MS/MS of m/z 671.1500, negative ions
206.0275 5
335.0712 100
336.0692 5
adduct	[2M-H]-
formula	C15H16N2O5S
rdbe	9
instrument	Bruker timsTOF Pro 2
collision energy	20 eV
ccs	231.9
